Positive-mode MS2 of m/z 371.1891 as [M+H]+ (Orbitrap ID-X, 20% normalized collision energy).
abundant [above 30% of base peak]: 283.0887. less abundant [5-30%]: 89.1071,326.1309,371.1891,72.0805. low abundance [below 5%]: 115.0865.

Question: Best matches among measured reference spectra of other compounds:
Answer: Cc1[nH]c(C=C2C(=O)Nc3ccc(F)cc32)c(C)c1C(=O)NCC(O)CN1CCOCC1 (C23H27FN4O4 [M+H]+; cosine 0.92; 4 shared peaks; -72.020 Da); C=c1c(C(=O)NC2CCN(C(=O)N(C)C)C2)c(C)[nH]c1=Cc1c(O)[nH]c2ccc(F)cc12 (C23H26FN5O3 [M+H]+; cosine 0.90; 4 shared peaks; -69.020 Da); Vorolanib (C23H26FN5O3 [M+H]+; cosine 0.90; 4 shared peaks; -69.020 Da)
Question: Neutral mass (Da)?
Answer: 370.1805
Question: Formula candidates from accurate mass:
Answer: C12H22N10O4 (-2.0 ppm), C20H26N4OS (-2.5 ppm), C20H32ClO2P (-2.8 ppm), C20H23FN4O2 (+3.6 ppm); 31 CHNOPSFCl formulas within 5 ppm
Question: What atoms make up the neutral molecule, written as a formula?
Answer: C20H23FN4O2
Question: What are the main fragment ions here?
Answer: 326.1309 C18H17FN3O2+; 283.0887 C16H12FN2O2+; 89.1071 C4H13N2+; 72.0805 C4H10N+
